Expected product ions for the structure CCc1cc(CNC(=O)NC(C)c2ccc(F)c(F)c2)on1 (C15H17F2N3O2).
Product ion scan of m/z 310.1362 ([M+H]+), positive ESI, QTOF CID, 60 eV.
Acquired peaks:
strong (> 30 %) at m/z 101.039, 141.051.
medium (5–30 %) at m/z 121.045, 75.023, 115.035, 91.054, 139.036, 95.029, 129.045.
weak (≤ 5 %) at m/z 119.029, 82.028, 110.060, 72.044, 82.064, 74.014.
